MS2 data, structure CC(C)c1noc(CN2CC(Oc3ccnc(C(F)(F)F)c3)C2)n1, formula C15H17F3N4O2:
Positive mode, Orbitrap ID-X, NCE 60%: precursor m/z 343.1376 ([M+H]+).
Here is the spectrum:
m=42.0338 i=17 <C2H4N+>, m=44.0494 i=11 <C2H6N+>, m=55.0290 i=100 <C2H3N2+>, m=56.0494 i=70 <C3H6N+>, m=68.0493 i=24 <C4H6N+>, m=69.0445 i=3 <C3H5N2+>, m=81.0445 i=4 <C4H5N2+>, m=110.0711 i=5 <C5H8N3+>, m=111.0551 i=9 <C5H7N2O+>, m=176.0320 i=5 <C7H5F3NO+>, m=182.0413 i=11 <C9H6F2NO+>, m=231.0744 i=5 <C10H10F3N2O+>
